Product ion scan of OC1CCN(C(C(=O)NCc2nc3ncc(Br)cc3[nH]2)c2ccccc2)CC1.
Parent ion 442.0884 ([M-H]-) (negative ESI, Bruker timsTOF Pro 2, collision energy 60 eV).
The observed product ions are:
- tall (>30%): 195.9516 [C6H3BrN3-]; 208.9595; 224.9781 [C7H6BrN4-]
- medium (5-30%): 78.9195 [Br-]; 222.9620 [C7H4BrN4-]
- short (<5%): 116.0247 [C6H2N3-]; 144.0439 [C9H6NO-]; 250.9561 [C8H4BrN4O-]
